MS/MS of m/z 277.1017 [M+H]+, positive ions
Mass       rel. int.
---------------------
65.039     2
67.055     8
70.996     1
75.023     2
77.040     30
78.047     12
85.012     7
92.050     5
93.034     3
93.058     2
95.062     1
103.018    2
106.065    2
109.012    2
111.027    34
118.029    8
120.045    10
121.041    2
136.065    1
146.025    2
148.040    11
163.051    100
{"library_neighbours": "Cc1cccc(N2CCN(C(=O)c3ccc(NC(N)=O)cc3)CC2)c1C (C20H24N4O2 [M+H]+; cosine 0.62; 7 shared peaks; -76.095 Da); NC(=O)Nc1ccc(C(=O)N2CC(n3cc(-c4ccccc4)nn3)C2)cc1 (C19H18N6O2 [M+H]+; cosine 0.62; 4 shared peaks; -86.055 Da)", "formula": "C14H16N2O2S", "precursor_ion": "C14H17N2O2S+", "fragments": "163.051 C8H7N2O2+, 111.027 C6H7S+, 77.040 C6H5+", "rdbe": "8", "smiles": "COc1ccc(C(N)=O)cc1NCCc1cccs1", "instrument": "Bruker timsTOF Pro 2", "collision_energy": "60 eV", "ccs": "164.3"}
